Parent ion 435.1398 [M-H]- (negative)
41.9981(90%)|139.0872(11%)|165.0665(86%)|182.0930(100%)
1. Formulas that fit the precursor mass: C19H19F3N6O3 (0.0 ppm), C27H23F3S (-0.4 ppm), C14H33N2O7PS2 (+0.9 ppm), C24H24F4OS (-3.0 ppm); 116 CHNOPSFCl formulas within 5 ppm
2. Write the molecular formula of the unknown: C19H19F3N6O3
3. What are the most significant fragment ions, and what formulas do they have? 182.0930 C8H12N3O2-; 165.0665 C8H9N2O2-; 139.0872 C7H11N2O-; 41.9981 CNO-
4. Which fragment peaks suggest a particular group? 41.9981 = cyanate
5. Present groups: imide; urea; benzene ring; pyrazole; trifluoromethyl
6. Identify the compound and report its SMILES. O=C(NCC1CCCC12NC(=O)NC2=O)Nc1ccn(-c2cccc(C(F)(F)F)c2)n1
7. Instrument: Orbitrap ID-X
8. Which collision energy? NCE 60%
